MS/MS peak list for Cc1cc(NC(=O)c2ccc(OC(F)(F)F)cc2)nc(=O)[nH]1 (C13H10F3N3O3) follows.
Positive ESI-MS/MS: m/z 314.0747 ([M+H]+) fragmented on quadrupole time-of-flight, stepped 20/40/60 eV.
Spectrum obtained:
189.017/1000 C8H4F3O2+
95.030/251
314.075/138 C13H11F3N3O3+
161.021/81 C7H4F3O+
75.023/51 C6H3+
